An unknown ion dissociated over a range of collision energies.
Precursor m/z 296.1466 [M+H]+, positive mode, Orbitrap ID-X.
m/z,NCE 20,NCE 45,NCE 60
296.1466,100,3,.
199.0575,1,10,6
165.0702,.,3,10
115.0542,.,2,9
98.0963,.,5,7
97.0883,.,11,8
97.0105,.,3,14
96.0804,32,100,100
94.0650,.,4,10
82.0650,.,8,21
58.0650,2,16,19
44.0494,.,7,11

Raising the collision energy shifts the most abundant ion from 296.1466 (C19H22NS+) to 96.0804 (C6H10N+).
{"fragments": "165.0702 C13H9+, 97.0883 C6H11N+, 97.0105 C5H5S+, 96.0804 C6H10N+, 82.0650 C5H8N+, 58.0650 C3H8N+, 44.0494 C2H6N+", "formula": "C19H21NS", "class": "Organoheterocyclic compounds / Cycloheptathiophenes", "smiles": "CN1CCC(=C2c3ccccc3CCc3sccc32)CC1", "name": "Pizotifen"}
